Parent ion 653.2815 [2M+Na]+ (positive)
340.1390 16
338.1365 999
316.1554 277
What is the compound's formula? C18H21NO4. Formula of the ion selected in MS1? C36H42N2NaO8+. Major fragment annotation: 338.1365 C18H21NNaO4+. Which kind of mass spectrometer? Bruker timsTOF Pro 2. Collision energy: 40 eV. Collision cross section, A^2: 245.8.
